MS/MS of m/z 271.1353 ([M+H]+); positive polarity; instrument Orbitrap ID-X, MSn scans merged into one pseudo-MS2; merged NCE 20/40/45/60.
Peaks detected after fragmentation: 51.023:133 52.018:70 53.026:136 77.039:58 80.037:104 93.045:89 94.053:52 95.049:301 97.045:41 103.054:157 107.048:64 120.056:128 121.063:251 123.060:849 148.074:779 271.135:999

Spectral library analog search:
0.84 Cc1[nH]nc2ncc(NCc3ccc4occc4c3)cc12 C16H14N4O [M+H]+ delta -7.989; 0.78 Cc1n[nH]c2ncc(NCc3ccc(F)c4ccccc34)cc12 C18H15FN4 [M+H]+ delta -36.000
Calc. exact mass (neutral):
270.1281
Candidate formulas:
C15H15FN4 (-0.2 ppm), C11H20F2O5 (+0.5 ppm), C7H19FN6O2S (+2.2 ppm), C12H24F2S2 (-2.7 ppm), C14H22O3S (-3.5 ppm); 9 CHNOPSFCl formulas within 5 ppm
Proposed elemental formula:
C15H15FN4
Telltale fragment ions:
77.039 = phenyl
Assigned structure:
Cc1ccc(F)c(CNc2cnc3n[nH]c(C)c3c2)c1
Which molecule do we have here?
N-[(2-fluoro-5-methylphenyl)methyl]-3-methyl-1H-pyrazolo[3,4-b]pyridin-5-amine
